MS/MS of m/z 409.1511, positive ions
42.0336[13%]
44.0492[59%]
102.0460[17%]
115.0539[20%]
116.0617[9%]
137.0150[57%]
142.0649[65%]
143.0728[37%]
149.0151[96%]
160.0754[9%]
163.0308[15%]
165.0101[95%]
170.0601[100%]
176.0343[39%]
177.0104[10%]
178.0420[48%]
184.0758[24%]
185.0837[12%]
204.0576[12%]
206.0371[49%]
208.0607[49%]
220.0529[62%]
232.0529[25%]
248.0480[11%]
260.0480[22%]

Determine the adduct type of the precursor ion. [M+H]+
So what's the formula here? C20H25ClN2O5
RDBE: 9
Instrument: Orbitrap ID-X
Energy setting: NCE 60
